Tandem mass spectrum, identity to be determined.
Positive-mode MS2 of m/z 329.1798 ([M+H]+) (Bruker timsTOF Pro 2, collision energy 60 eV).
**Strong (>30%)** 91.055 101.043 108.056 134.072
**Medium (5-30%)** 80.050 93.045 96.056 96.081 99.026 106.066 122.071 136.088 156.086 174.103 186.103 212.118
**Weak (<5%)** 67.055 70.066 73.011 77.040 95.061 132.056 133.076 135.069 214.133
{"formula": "C18H24N4S", "smiles": "c1ccc(Cc2nnc3n2CC(NC2CCSCC2)CC3)cc1", "name": "3-benzyl-N-(thian-4-yl)-5H,6H,7H,8H-[1,2,4]triazolo[4,3-a]pyridin-6-amine"}
